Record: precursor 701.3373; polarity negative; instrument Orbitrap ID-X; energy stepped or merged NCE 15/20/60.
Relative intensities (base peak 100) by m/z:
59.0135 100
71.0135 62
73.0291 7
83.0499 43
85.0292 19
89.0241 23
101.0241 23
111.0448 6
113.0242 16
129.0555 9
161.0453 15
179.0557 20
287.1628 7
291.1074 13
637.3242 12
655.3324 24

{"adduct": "[M+HCOO]-", "formula": "C33H52O13", "fragments": "83.0499 C5H7O-, 71.0135 C3H3O2-, 59.0135 C2H3O2-", "diagnostic_ions": "113.0242 = hexuronic-acid or hexose ring fragment; 59.0135 = acetate or sugar cross-ring ion", "smiles": "C1(O)CC(O)CC2=CCC3C4CC(O)C(C(C)(O)C(=O)C5CC5(CO)COC5OC(CO)C(O)C(O)C5O)C4(C)CC(O)C3C21C"}
